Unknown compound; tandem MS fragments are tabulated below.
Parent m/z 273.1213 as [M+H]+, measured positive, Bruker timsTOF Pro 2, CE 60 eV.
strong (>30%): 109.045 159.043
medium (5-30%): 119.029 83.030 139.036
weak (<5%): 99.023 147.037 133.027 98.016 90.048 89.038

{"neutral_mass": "272.1136", "precursor_ion": "C13H16F3N2O+", "fragments": "159.043 C8H6F3+; 119.029 C8H4F+; 109.045 C7H6F+", "formula": "C13H15F3N2O", "rdbe": "6", "groups": "urea, benzene ring, trifluoromethyl", "smiles": "O=C(NCc1ccc(C(F)(F)F)cc1)NCC1CC1"}
